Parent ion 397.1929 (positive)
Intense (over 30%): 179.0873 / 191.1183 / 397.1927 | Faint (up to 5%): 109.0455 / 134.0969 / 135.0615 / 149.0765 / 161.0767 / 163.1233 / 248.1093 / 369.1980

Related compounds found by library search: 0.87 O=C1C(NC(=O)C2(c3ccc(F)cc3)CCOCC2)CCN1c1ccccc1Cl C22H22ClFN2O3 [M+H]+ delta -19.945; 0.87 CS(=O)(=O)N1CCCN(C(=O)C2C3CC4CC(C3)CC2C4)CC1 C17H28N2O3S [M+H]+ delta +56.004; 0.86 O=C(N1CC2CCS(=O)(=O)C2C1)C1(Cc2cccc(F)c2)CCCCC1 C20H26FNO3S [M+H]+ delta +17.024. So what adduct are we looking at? [M+H]+. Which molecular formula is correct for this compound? C23H25FN2O3. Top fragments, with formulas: 369.1980 C22H26FN2O2+; 191.1183 C11H15N2O+; 179.0873 C11H12FO+; 161.0767 C11H10F+; 134.0969 C9H12N+. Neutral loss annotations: CO (carbon monoxide) to 369.1980. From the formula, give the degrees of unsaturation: 12. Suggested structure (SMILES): Cc1ccc(N2CCN(C(=O)C3(c4cccc(F)c4)CCOCC3)CC2=O)cc1. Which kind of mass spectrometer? Bruker timsTOF Pro 2. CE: 20 eV. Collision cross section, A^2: 190.2.
